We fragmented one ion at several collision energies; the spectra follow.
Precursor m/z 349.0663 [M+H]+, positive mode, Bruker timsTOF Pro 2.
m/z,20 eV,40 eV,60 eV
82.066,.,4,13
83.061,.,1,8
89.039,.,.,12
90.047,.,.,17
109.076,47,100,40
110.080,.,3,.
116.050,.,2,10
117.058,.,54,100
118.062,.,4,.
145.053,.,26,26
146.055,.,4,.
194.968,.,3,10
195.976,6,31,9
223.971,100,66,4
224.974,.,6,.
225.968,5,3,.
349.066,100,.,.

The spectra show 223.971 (C9H7BrNO+) as the strongest signal at low energy, with 117.058 (C8H7N+) taking its place at high energy.
Formula	C15H17BrN4O
Smiles	Cn1cc(CCNC(=O)c2cc(Br)cnc2C2CC2)cn1
